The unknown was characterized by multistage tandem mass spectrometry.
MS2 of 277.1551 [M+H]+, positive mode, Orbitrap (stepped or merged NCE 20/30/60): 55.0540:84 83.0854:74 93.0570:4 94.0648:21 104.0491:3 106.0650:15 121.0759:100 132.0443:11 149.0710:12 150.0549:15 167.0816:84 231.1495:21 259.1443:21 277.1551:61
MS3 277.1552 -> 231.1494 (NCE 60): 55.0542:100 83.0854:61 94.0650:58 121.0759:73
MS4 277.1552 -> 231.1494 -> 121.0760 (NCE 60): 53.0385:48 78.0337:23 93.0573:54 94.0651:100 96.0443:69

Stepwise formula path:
C15H21N2O3+ -(CH2O2)-> C14H19N2O+ -(C7H10O)-> C7H9N2+
Formula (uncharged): C15H20N2O3. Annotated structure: C1CCCCC1C(=O)NC(Cc1ccccn1)C(=O)O.
